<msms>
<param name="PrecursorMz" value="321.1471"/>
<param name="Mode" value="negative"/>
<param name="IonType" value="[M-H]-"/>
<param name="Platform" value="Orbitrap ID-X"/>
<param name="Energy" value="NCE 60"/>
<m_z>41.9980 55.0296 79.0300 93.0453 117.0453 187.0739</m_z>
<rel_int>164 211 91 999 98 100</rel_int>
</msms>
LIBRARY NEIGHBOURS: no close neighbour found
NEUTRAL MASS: 322.1542
FORMULA: C17H18N6O
SMILES: CC(C)c1ncncc1C(=O)Nc1cccc(-c2nncn2C)c1
